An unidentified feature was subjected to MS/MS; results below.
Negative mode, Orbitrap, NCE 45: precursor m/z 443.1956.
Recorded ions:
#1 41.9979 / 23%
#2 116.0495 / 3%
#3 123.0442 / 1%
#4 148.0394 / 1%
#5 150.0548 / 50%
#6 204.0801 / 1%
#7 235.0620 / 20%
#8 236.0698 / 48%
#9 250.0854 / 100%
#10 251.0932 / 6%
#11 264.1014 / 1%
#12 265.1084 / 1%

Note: [M-H]- assumed; M = 443.1956 + 1.0073 = 444.2029 Da.
Accurate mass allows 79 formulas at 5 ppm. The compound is C27H28N2O4 (-4.6 ppm, 15 rings plus double bonds).
Peak-by-peak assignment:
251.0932 C16H13NO2-, loss of C11H14NO2
250.0854 C16H12NO2-, loss of C11H15NO2
150.0548 C8H8NO2-, loss of C19H19NO2
116.0495 C8H6N-, loss of C19H21NO4
41.9979 CNO-, loss of C26H27NO3; cyanate
Cleavage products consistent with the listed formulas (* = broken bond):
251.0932 *Oc1ccc(C(*)c2c[nH]c3ccccc23)cc1OC
250.0854 *Oc1ccc(C(*)c2c[nH]c3ccccc23)cc1OC
150.0548 *NC(=O)c1cccc(OC)c1
116.0495 *c1c[nH]c2ccccc12
With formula C27H28N2O4, the structure that explains the spectrum is c1(C(CNC(=O)c2cccc(OC)c2)c2c[nH]c3ccccc23)ccc(OCC)c(OC)c1.
Heads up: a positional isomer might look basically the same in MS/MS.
